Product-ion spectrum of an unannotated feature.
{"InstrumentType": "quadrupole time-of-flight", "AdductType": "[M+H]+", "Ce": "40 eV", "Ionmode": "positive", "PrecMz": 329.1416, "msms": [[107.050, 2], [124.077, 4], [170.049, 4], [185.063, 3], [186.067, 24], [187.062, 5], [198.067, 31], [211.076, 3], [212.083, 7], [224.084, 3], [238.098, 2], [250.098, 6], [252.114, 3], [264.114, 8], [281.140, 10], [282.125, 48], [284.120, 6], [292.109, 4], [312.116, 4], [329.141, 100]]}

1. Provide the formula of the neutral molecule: C17H17FN4O2
2. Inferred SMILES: NC(=O)C(F)C1CCN(c2ncnc3c2oc2ccccc23)CC1
